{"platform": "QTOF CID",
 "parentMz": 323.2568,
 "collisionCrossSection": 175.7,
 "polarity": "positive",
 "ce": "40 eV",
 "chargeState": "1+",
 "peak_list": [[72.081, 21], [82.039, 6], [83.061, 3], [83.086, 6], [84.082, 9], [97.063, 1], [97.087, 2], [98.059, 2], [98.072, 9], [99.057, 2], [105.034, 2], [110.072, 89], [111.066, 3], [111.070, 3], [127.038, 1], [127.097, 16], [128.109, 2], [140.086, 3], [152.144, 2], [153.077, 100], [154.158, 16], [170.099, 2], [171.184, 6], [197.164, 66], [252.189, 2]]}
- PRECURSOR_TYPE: [M+H]+
- Neutral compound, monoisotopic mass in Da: 322.2481
- Write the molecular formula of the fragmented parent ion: C16H31N6O+
- Identify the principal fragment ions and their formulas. 197.164 C11H21N2O+, 154.158 C10H20N+, 153.077 C6H9N4O+, 127.097 C5H11N4+, 110.072 C5H8N3+, 98.072 C4H8N3+, 84.082 C5H10N+, 72.081 C4H10N+
- Deduce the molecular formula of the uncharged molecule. C16H30N6O
- Which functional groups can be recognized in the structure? tertiary amine, urea, pyrrolidine
- SMILES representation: CCn1cnnc1CNC(=O)NCC(CC(C)C)N1CCCC1
